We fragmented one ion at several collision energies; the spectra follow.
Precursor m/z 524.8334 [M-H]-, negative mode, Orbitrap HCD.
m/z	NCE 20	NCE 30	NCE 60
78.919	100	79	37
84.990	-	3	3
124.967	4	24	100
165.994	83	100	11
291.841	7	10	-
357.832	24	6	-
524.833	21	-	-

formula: C13H6Br2F6N2O2S
class: Azoles / Thiazoles
smiles: Cc1nc(C(F)(F)F)c(C(=O)Nc2c(Br)cc(OC(F)(F)F)cc2Br)s1
name: Thifluzamide
